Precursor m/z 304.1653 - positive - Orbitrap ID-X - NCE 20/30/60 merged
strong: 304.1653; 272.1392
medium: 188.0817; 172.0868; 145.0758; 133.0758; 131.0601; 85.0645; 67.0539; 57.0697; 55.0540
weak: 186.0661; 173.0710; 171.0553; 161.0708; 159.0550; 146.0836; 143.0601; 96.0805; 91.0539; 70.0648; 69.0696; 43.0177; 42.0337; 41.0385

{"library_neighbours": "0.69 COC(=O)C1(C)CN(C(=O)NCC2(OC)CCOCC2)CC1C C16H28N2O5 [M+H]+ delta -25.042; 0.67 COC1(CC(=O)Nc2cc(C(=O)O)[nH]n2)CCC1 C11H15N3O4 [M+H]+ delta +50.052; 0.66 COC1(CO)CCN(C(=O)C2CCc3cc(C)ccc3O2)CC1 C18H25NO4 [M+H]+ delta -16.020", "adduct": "[M+H]+", "formula": "C16H21N3O3", "fragments": "272.1392 C15H18N3O2+; 188.0817 C10H10N3O+; 145.0758 C9H9N2+; 133.0758 C8H9N2+; 131.0601 C8H7N2+; 85.0645 C5H9O+; 67.0539 C5H7+; 55.0540 C4H7+", "neutral_losses": "CH4O (methanol) to 272.1392", "smiles": "COCc1nc2ccccc2n1CC(=O)NCC1CCCO1"}
